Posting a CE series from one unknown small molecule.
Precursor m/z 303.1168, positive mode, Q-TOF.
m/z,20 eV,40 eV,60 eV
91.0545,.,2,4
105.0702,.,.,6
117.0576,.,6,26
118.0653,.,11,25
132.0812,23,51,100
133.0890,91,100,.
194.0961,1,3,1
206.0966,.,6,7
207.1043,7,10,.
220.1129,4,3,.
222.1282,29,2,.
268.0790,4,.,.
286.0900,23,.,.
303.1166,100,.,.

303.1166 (C16H19N2O2S+) dominates at low energy and 132.0812 (C9H10N+) at high energy.
Question: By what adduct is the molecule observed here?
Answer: [M+H]+
Question: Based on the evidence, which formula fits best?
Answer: C16H18N2O2S
Question: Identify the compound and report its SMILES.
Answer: Cc1cccc2c1CCN2Cc1ccccc1S(N)(=O)=O
Question: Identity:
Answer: 2-[(4-methyl-2,3-dihydro-1H-indol-1-yl)methyl]benzene-1-sulfonamide
